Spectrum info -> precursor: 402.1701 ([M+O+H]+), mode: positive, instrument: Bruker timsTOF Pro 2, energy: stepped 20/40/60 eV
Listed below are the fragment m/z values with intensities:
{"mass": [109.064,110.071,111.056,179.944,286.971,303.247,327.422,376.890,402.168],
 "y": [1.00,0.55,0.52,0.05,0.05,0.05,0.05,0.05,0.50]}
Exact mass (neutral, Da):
385.1669
Molecular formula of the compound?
C20H24ClN5O
What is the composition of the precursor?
C20H25ClN5O2+
Note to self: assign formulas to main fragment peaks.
110.071 C5H8N3+; 109.064 C7H9O+
Double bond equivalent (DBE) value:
11
Structural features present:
amide, tertiary amine, benzene ring, pyrrolidine, pyrimidine, aryl chloride
Q: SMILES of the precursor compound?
CN(Cc1nccc(N)n1)C1CCN(C(=O)C2CC2c2ccccc2Cl)C1
